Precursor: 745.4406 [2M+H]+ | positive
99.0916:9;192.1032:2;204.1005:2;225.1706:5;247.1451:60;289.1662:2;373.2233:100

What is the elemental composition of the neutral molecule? C20H28N4O3. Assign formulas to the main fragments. 373.2233 C20H29N4O3+, 247.1451 C14H19N2O2+, 99.0916 C5H11N2+. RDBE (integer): 9. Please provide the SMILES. COc1cccc(CC(=O)N2CCN(Cc3noc(CC(C)C)n3)CC2)c1. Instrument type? Bruker timsTOF Pro 2. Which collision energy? stepped 20/40/60 eV. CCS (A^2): 277.7.
